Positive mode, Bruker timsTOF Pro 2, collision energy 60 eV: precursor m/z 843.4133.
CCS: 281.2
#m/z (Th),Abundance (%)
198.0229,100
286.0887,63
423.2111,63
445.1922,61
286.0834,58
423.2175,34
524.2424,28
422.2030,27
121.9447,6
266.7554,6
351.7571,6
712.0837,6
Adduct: [2M+H]+
Neutral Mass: 421.2035
Formula: C21H31N3O4S
Fragments: 198.0229 C8H8NO3S+
Smiles: CC(=O)Nc1ccc(S(=O)(=O)N(C)CC(=O)N2CCC(C)C3CCCCC32)cc1
Name: N-(4-{methyl[2-(4-methyl-decahydroquinolin-1-yl)-2-oxoethyl]sulfamoyl}phenyl)acetamide
